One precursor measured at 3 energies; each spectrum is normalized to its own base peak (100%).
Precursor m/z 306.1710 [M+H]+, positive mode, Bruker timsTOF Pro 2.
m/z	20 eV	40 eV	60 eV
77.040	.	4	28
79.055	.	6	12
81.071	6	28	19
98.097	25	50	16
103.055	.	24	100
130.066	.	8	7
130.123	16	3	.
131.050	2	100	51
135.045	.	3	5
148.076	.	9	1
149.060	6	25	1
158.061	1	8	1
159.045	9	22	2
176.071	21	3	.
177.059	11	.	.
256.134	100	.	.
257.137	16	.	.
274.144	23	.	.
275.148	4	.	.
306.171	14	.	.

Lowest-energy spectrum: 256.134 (C16H18NO2+) on top. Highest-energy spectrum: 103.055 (C8H7+) on top.
fragments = 274.144 C16H20NO3+; 256.134 C16H18NO2+; 176.071 C10H10NO2+; 159.045 C10H7O2+; 149.060 C9H9O2+; 131.050 C9H7O+; 130.123 C7H16NO+; 103.055 C8H7+
formula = C17H23NO4
smiles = COC1CCCCC1NC(=O)CCc1ccccc1C(=O)O
